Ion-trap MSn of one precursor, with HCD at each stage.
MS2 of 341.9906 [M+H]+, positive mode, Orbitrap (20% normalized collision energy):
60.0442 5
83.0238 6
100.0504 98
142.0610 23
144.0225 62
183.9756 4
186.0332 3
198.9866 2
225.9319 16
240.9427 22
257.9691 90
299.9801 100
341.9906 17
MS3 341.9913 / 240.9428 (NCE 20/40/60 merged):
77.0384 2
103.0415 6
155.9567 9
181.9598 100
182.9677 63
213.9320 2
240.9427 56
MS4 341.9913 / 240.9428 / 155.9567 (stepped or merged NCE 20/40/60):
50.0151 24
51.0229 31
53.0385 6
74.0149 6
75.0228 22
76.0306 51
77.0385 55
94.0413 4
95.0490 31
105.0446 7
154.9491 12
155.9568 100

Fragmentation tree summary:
C12H13BrN3O2S+, minus C4H7NO2 gives C8H6BrN2S+, minus C2HN2S gives C6H5Br+
1. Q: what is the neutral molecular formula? C12H12BrN3O2S
2. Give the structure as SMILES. CC(=O)NC1=NN(C(C)=O)C(c2ccc(Br)cc2)S1
